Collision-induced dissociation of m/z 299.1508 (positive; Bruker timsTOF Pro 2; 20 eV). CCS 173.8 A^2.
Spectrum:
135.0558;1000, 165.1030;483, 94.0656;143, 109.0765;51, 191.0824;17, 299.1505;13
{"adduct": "[M+H]+", "formula": "C16H18N4O2", "smiles": "Cc1cnccc1NC(=O)NCCC(=O)Nc1ccccc1", "name": "3-{[(3-methylpyridin-4-yl)carbamoyl]amino}-N-phenylpropanamide"}
